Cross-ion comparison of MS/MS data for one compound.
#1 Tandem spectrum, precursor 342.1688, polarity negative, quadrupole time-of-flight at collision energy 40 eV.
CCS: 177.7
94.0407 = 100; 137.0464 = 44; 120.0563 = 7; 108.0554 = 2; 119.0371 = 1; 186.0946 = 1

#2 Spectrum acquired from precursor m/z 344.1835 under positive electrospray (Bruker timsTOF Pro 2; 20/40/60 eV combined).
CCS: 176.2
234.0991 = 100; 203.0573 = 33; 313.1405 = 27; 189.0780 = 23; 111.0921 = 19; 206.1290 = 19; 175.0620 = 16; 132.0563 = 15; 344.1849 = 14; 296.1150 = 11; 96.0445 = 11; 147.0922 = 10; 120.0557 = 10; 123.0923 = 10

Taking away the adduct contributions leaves 343.1761 from 342.1688 as [M-H]-; 343.1762 from 344.1835 as [M+H]+.
Formula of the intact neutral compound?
C16H21N7O2
MS2 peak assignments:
from the [M+H]+ precursor, 313.1405 C15H17N6O2+; 234.0991 C10H12N5O2+; 203.0573 C9H7N4O2+; 189.0780 C9H9N4O+; 111.0921 C6H11N2+
Please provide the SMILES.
N1(C)C(=O)CC(Nc2cncc(C(N)=O)n2)C1c1c(C)nn(C)c1C
